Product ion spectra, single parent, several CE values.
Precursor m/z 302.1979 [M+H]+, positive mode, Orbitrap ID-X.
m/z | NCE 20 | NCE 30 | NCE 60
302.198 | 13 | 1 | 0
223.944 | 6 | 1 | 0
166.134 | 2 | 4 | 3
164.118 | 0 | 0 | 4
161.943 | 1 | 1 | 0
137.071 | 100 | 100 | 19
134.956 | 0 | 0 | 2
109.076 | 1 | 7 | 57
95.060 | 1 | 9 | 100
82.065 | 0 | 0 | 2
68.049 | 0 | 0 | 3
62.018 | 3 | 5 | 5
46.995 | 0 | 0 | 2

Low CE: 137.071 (C7H9N2O+) most intense. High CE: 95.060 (C5H7N2+) most intense.
Q: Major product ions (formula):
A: 137.071 C7H9N2O+, 109.076 C6H9N2+, 95.060 C5H7N2+
Q: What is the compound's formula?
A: C16H23N5O
Q: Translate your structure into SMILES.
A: Cc1cc(C2CCN(C(=O)CCc3ccn(C)n3)CC2)n[nH]1
